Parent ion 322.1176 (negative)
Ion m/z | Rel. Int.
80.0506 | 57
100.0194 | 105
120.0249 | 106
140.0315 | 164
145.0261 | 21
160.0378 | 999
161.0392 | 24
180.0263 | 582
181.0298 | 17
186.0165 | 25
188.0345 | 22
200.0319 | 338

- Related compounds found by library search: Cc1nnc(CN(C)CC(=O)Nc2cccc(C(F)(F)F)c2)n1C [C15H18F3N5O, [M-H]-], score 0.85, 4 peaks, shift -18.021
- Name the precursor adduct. [M-H]-
- Formula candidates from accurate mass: C16H16F3N3O (+1.0 ppm), C18H20ClF2N (-1.1 ppm), C10H21N5O5S (-4.5 ppm), C10H19ClFN7O2 (-7.4 ppm), C12H22ClF4NO2 (-8.2 ppm); 43 CHNOPSFCl formulas within 10 ppm
- Assigned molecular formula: C16H16F3N3O
- Assigned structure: n12cccc1CN(CC(=O)Nc1ccc(C(F)(F)F)cc1)CC2
- Which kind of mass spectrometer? Bruker timsTOF Pro 2
- Energy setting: 60 eV
- Collision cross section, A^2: 175.7
